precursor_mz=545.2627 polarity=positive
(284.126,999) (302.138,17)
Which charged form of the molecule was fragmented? [2M+Na]+. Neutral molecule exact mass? 261.1365. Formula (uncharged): C15H19NO3. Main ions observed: 284.126 C15H19NNaO3+. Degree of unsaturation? 7. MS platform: Bruker timsTOF Pro 2. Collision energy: stepped 20/40/60 eV. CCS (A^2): 296.0.
